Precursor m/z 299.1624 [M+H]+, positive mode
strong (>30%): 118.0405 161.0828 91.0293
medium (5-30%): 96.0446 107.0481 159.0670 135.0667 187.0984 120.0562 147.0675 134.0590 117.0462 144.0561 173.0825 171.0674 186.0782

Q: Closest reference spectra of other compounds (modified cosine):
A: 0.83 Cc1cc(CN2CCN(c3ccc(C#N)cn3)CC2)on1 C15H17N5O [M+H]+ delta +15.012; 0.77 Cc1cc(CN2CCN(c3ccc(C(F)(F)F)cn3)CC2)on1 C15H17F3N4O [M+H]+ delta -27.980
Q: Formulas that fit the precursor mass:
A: C17H21F3O (+2.3 ppm), C15H18N6O (+3.1 ppm), C15H26N2S2 (+4.6 ppm), C19H22O3 (-5.9 ppm), C17H27ClS (+9.8 ppm); 30 CHNOPSFCl formulas within 10 ppm
Q: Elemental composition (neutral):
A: C15H18N6O
Q: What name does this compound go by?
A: 2-amino-6-{4-[(3-methyl-1,2-oxazol-5-yl)methyl]piperazin-1-yl}pyridine-3-carbonitrile
Q: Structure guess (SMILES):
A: Cc1cc(CN2CCN(c3ccc(C#N)c(N)n3)CC2)on1
Q: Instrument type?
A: Bruker timsTOF Pro 2
Q: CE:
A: 60 eV
Q: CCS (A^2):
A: 170.5
